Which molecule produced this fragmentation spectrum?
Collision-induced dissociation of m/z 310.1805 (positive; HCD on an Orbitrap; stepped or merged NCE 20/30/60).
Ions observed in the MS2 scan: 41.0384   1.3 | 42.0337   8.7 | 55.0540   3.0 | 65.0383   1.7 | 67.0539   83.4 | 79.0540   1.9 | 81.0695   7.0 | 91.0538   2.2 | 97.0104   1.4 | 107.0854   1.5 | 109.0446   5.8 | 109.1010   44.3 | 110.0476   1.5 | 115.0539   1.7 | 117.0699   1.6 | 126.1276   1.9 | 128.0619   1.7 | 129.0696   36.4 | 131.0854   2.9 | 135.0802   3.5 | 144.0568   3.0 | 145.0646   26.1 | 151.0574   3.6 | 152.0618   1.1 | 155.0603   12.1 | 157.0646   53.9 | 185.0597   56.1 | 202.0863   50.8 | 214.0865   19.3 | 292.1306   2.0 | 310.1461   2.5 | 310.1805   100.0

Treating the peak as [M+H]+ leaves a neutral of 310.1805 - 1.0073 = 309.1732 Da.
Got 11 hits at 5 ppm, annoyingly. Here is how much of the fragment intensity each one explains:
C13H23N7S -1.1 ppm, 75%
C20H23NO2 +1.1 ppm, 94%
C10H21F2N7O2 +2.4 ppm, 77%
Most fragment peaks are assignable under C20H23NO2, so it is kept (+1.1 ppm, RDBE 10).
Given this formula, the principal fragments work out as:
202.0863 C12H12NO2+, loss of C8H12
185.0597 C12H9O2+, loss of C8H15N
157.0646 C11H9O+, loss of C9H15NO
145.0646 C10H9O+, loss of C10H15NO
129.0696 C10H9+, loss of C10H15NO2
109.1010 C8H13+, loss of C12H11NO2
67.0539 C5H7+, loss of C15H17NO2
Fragment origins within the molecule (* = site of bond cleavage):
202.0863 *NC(=O)COc1ccc2ccccc2c1
185.0597 *C(=O)COc1ccc2ccccc2c1
157.0646 *COc1ccc2ccccc2c1
145.0646 *Oc1ccc2ccccc2c1
The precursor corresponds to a C20H23NO2 species with structure c1(OCC(=O)NCCC2=CCCCC2)ccc2ccccc2c1.
